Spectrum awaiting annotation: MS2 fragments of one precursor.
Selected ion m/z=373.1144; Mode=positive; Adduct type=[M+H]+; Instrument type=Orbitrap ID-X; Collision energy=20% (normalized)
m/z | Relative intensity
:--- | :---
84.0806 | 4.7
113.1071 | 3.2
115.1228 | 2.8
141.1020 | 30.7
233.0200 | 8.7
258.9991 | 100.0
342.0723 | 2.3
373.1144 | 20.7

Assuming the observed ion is [M+H]+, M is 373.1144 - 1.0073 = 372.1071 Da.
Taking C18H20N4OS2 from the 62 candidates at 5 ppm (-2.0 ppm error, RDBE 11).
Working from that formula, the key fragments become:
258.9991 C12H7N2OS2+, loss of C6H14N2
233.0200 C11H9N2S2+, loss of C7H12N2O
141.1020 C7H13N2O+, loss of C11H8N2S2
113.1071 C6H13N2+, loss of C12H8N2OS2
84.0806 C5H10N+, loss of C13H11N3OS2; tetrahydropyridinium (piperidine type)
The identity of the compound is CNC1CCCN(C(=O)c2cc3sc(Nc4ccccc4)nc3s2)C1, formula C18H20N4OS2.
